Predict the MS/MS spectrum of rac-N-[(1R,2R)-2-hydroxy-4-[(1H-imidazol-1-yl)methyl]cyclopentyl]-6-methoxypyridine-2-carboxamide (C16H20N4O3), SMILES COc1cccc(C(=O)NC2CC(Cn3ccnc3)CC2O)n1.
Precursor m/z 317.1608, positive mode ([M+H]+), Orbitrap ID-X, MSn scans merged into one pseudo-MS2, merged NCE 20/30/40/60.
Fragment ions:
{"x": [69.045, 79.054, 93.021, 97.065, 108.044, 126.055, 135.055, 153.066, 154.050, 231.113, 249.124, 317.161],
 "i": [189, 126, 497, 105, 66, 999, 102, 192, 513, 400, 102, 475]}
